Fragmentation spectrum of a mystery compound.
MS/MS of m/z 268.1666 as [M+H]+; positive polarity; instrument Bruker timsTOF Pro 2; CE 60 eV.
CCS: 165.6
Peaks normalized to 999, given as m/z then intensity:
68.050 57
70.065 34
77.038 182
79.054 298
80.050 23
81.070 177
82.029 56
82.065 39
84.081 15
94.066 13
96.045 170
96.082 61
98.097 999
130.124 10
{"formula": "C13H21N3O3", "smiles": "COCC1CCN(C(=O)NCc2cc(C)no2)CC1"}
